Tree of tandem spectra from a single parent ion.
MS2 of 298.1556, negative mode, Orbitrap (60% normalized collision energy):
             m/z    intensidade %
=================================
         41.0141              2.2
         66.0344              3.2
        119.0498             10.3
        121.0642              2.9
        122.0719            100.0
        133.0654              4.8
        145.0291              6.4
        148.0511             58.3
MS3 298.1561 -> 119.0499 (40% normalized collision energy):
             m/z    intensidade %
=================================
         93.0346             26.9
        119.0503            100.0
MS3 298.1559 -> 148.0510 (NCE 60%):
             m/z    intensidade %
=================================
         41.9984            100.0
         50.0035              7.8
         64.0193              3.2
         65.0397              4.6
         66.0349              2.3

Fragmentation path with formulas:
C17H20N3O2- -(C9H13N3O)-> C8H7O-
C17H20N3O2- -(C10H14O)-> C7H6N3O-
Adduct: [M-H]-
Formula: C17H21N3O2
Smiles: COc1ccc(CC(C)C(=O)Nc2cc(C3CC3)[nH]n2)cc1
